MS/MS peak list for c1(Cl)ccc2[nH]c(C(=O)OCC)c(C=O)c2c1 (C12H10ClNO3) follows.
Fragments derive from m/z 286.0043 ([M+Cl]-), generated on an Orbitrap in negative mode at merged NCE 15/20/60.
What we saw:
[142.0289,14] / [178.0055,85] / [250.0277,100] C12H9ClNO3-
